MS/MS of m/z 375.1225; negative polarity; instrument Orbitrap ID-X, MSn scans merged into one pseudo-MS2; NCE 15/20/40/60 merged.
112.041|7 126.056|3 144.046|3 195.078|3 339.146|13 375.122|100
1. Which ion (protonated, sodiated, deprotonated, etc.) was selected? [M+Cl]-
2. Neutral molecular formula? C18H20N4O3
3. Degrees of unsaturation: 11
4. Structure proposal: Cc1noc(C)c1CC(=O)NCC(O)c1ccc(-n2cccn2)cc1
5. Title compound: 2-(3,5-dimethyl-1,2-oxazol-4-yl)-N-{2-hydroxy-2-[4-(1H-pyrazol-1-yl)phenyl]ethyl}acetamide
